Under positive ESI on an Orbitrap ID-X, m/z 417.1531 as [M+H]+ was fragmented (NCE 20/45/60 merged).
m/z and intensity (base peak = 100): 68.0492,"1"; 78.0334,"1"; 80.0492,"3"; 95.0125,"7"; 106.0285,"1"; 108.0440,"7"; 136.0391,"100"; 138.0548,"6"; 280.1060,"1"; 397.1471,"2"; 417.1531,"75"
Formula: C21H19F3N4O2
Name: 2-METHOXY-5-{2-[4-(TRIFLUOROMETHYL)PHENYL]-4H,5H,6H,7H,8H-PYRAZOLO[1,5-A][1,4]DIAZEPINE-5-CARBONYL}PYRIDINE
Smiles: COc1ccc(C(=O)N2CCCn3nc(-c4ccc(C(F)(F)F)cc4)cc3C2)cn1
